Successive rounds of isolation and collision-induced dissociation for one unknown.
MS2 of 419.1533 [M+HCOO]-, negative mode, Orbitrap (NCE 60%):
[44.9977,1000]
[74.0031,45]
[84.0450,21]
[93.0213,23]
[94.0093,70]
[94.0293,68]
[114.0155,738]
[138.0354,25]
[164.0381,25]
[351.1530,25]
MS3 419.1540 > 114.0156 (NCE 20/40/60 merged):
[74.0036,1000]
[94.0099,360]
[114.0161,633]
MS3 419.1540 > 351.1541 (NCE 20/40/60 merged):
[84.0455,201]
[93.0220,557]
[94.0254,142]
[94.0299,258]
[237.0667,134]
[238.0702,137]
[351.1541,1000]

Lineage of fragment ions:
C20H21F2N4O4- -(C15H19N3O4)-> C5H2F2N-
- Formula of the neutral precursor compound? C19H20F2N4O2
- Structural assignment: CC(NC(=O)N1CC2CC(C1)c1cccc(=O)n1C2)c1c(F)cncc1F
